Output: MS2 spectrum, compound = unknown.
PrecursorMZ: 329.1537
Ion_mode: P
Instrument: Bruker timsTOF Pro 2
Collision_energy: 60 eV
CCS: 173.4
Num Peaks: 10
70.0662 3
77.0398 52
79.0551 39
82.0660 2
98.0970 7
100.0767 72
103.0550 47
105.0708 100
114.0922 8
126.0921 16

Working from [M+H]+: M = 329.1537 - 1.0073 = 328.1464 Da.
Q: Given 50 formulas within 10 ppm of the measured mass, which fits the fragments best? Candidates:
C16H20N6S -1.8 ppm, 100%
C15H24N2O4S +2.3 ppm, 100%
C18H21ClN4 +2.9 ppm, 100%
Explained-intensity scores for C15H24N2O4S and C16H20N6S are indistinguishable; the molecular formula is C15H24N2O4S (+2.3 ppm, RDBE 5).
How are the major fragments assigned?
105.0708 C8H9+, loss of C7H16N2O4S
103.0550 C8H7+, loss of C7H18N2O4S
100.0767 C5H10NO+, loss of C10H15NO3S; methylene-morpholinium
79.0551 C6H7+, loss of C9H18N2O4S
77.0398 C6H5+, loss of C9H20N2O4S; phenyl
Candidate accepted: CCc1ccccc1S(=O)(=O)NCC(O)CN1CCOCC1, C15H24N2O4S.
